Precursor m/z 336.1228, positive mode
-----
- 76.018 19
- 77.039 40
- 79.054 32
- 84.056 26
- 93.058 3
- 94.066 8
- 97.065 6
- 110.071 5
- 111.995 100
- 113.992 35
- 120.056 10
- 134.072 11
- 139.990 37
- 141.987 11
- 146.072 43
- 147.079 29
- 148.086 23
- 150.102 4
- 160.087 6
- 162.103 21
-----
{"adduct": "[M+H]+", "neutral_mass": "335.1149", "candidate_formulas": "C15H18ClN5O2 (+1.9 ppm), C15H17F4NO3 (+3.2 ppm), C15H26ClNOS2 (+3.3 ppm); 67 CHNOPSFCl formulas within 10 ppm", "formula": "C15H18ClN5O2", "precursor_ion": "C15H19ClN5O2+", "groups": "amide; alcohol; pyridine; aryl chloride", "smiles": "Cn1cnnc1C1CC(O)C(CNC(=O)c2cncc(Cl)c2)C1", "instrument": "Bruker timsTOF Pro 2", "collision_energy": "60 eV", "ccs": "180.3"}
